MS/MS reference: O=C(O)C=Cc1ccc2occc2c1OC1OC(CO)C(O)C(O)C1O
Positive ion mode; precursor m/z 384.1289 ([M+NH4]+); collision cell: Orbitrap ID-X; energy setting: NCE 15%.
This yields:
mass/charge;Int.;Ion
205.050;100;C11H9O4+
187.039;13;C11H7O3+
